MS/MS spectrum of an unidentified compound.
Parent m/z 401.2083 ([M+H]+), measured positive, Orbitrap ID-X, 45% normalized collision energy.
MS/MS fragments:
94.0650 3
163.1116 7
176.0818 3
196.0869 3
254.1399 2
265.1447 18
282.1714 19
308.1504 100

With [M+H]+ as the ion type, we get M = 401.2083 - 1.0073 = 400.2010.
Candidate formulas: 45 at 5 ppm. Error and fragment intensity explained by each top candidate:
C23H24N6O -0.3 ppm, 100%
C20H25FN6O2 -3.2 ppm, 100%
C21H29N4O2P -4.5 ppm, 99%
Tied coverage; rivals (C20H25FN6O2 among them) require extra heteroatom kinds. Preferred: C23H24N6O, -0.3 ppm, RDBE 15.
Working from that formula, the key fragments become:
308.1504 C17H18N5O+, loss of C6H7N
282.1714 C16H20N5+, loss of C7H5NO
265.1447 C16H17N4+, loss of C7H8N2O
Confirmed: C1CCc2c1nc(-c1cccnc1)nc2NC1CCN(C(=O)Nc2ccccc2)C1 (C23H24N6O).
